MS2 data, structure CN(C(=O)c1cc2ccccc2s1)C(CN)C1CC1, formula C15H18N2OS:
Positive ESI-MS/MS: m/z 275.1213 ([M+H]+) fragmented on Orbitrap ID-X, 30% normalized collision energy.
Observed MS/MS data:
>30% at m/z 161.006.
5-30% at m/z 244.080, 194.991.
<5% at m/z 67.054, 166.995.
